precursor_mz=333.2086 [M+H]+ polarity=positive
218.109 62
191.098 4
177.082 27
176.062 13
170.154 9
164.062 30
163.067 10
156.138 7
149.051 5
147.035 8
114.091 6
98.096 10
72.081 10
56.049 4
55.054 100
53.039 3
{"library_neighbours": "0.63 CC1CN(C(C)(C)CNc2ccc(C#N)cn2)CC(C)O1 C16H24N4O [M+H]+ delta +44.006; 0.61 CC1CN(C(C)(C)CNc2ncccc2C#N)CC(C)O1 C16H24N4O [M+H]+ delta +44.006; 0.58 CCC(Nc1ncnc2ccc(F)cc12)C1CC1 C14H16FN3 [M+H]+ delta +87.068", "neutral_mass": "332.2012", "candidate_formulas": "C18H25FN4O (+0.3 ppm), C17H32O4S (-2.4 ppm), C11H22F2N10 (+4.9 ppm); 12 CHNOPSFCl formulas within 5 ppm", "formula": "C18H25FN4O", "smiles": "CC1CN(C(C)(C)CNc2ncnc3ccc(F)cc23)CC(C)O1", "instrument": "Orbitrap ID-X", "collision_energy": "60% (normalized)"}
